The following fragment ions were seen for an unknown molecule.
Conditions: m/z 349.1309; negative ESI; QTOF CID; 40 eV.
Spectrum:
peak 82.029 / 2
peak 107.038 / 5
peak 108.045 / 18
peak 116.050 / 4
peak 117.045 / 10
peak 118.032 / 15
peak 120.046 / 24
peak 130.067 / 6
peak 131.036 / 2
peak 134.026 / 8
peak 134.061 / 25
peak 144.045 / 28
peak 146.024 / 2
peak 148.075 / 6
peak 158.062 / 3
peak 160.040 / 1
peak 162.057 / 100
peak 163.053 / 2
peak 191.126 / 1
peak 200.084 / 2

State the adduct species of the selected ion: [M-H]-
MolecularFormula: C19H18N4O3
What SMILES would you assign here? CC1Oc2ccccc2N(CC(=O)NCc2ccn3ccnc3c2)C1=O
Chemical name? N-({imidazo[1,2-a]pyridin-7-yl}methyl)-2-(2-methyl-3-oxo-3,4-dihydro-2H-1,4-benzoxazin-4-yl)acetamide
